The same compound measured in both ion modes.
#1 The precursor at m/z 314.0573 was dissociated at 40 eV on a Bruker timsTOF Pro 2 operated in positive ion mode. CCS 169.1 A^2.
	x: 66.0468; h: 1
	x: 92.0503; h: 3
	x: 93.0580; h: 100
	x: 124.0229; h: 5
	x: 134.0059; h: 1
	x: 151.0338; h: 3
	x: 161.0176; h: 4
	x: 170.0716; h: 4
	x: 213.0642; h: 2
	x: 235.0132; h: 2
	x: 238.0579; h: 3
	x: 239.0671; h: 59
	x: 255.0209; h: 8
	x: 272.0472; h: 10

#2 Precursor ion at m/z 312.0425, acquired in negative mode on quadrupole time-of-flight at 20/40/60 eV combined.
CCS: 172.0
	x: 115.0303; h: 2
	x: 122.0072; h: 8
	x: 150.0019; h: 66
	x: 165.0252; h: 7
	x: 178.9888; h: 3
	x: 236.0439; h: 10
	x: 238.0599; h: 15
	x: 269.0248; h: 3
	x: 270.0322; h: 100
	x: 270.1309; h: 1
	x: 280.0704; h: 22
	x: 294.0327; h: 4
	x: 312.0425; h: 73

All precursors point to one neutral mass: 313.0500 from 314.0573 as [M+H]+; 313.0498 from 312.0425 as [M-H]-.
Question: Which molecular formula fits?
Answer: C13H10F3N3OS
Question: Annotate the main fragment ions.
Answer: from the [M+H]+ precursor, 272.0472 C11H9F3N3S+; 255.0209 C11H6F3N2S+
Question: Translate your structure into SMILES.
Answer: n1c(C(F)(F)F)ccnc1Sc1ccc(NC(C)=O)cc1
Question: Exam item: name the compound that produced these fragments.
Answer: N-(4-{[4-(trifluoromethyl)pyrimidin-2-yl]sulfanyl}phenyl)acetamide
